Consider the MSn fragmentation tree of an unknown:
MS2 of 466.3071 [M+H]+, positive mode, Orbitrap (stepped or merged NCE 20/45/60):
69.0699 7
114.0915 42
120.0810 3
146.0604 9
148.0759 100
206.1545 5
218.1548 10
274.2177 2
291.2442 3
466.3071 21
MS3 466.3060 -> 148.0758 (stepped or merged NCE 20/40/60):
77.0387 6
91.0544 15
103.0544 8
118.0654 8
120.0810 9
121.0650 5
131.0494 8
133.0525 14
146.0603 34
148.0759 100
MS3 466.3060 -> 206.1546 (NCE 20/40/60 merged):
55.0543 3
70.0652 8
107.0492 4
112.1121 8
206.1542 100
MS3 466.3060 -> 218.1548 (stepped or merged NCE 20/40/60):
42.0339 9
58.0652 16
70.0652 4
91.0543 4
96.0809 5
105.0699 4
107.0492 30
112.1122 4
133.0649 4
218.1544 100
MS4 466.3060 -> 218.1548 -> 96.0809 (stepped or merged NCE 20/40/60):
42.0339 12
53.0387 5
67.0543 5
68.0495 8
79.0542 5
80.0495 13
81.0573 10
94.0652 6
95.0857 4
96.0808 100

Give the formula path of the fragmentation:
C28H40N3O3+ -(C19H30N2O2)-> C9H10NO+
C28H40N3O3+ -(C15H20N2O2)-> C13H20NO+
C28H40N3O3+ -(C14H20N2O2)-> C14H20NO+ -(C8H10O)-> C6H10N+
formula: C28H39N3O3
class: Phenylpiperidines
smiles: CC(C)C(CN1CCC(C)(c2cccc(O)c2)C(C)C1)NC(=O)C1Cc2ccc(O)cc2CN1
name: JDTic
